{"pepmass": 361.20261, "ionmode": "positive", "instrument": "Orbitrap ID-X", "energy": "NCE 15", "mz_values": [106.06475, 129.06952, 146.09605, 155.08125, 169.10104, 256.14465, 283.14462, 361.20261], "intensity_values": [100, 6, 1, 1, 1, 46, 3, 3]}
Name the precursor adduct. [M+H]+
Candidate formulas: C16H29ClF4N2 (-0.6 ppm), C22H24N4O (+0.9 ppm), C13H31Cl2FN6 (-5.0 ppm); 28 CHNOPSFCl formulas within 5 ppm
Neutral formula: C22H24N4O
Key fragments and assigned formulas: 256.14465 C15H18N3O+, 129.06952 C10H9+, 106.06475 C7H8N+
Equivalents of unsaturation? 13
2D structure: Cc1ccccc1C1(C(=O)Nc2ccn(CCc3ccncc3)n2)CCC1
